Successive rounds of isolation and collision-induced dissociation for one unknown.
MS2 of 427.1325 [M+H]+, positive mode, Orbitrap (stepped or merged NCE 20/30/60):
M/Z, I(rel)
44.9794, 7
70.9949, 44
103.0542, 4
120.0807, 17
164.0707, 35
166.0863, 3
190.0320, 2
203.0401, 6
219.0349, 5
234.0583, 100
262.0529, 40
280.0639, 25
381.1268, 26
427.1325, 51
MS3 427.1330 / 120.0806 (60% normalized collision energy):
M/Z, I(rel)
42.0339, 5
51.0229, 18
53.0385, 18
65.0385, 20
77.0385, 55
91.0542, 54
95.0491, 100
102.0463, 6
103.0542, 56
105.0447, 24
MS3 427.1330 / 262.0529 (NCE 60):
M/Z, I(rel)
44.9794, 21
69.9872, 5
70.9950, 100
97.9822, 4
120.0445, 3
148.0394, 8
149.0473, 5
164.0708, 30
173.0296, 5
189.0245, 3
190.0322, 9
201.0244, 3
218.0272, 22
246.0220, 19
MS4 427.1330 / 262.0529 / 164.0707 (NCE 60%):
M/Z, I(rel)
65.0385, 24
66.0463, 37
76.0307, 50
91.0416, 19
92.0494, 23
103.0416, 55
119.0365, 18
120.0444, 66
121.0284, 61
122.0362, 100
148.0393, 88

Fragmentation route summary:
C22H23N2O5S+, minus C14H13NO5S gives C8H10N+
C22H23N2O5S+, minus C9H11NO2 gives C13H12NO3S+, minus C4H2OS gives C9H10NO2+
Which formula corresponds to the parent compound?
C22H22N2O5S
Report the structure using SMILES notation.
COc1ccc(-c2nc(CC(=O)NC(Cc3ccccc3)C(=O)O)cs2)cc1OC
